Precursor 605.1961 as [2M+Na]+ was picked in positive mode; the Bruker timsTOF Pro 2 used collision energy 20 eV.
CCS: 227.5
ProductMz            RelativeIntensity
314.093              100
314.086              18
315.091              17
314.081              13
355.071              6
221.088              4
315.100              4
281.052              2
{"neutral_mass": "291.1019", "formula": "C14H14FN3O3", "precursor_ion": "C28H28F2N6NaO6+"}
